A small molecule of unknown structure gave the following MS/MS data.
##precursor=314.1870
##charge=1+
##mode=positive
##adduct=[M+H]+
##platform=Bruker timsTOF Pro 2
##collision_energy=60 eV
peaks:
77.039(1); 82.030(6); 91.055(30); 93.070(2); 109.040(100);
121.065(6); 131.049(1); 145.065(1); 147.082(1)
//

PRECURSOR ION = C18H24N3O2+
FORMULA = C18H23N3O2
SMILES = O(C)c1ccccc1CC1CCN(C(=O)c2cn[nH]c2C)CC1
